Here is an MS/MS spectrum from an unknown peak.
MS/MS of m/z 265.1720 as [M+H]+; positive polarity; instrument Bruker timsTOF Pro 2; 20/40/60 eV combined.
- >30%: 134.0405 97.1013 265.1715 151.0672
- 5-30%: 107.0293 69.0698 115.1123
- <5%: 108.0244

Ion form [M+H]+; neutral M computed as 265.1720 - 1.0073 = 264.1647.
Only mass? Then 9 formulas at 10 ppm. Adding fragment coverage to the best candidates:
C12H22F2N2O2 -0.8 ppm, 42%
C13H26FO2P -2.7 ppm, 42%
C14H26ClFO -3.4 ppm, 42%
C15H21FN2O +3.5 ppm, 100%
C12H25FN2OS -9.2 ppm, 42%
Formula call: C15H21FN2O | +3.5 ppm | RDBE 6
Consistent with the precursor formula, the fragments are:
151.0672 C8H8FN2+, loss of C7H14O
134.0405 C8H5FN+, loss of C7H17NO
115.1123 C7H15O+, loss of C8H7FN2
107.0293 C7H4F+, loss of C8H18N2O
97.1013 C7H13+, loss of C8H9FN2O
69.0698 C5H9+, loss of C10H13FN2O
Cleaved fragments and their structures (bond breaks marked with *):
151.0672 *NCc1ccc(F)c(C#N)c1
134.0405 *Cc1ccc(F)c(C#N)c1
115.1123 *C(CCO)C(C)(C)C
107.0293 *Cc1ccc(F)c(*)c1
So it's CC(C)(C)C(CCO)NCc1ccc(F)c(C#N)c1, which fits C15H21FN2O.
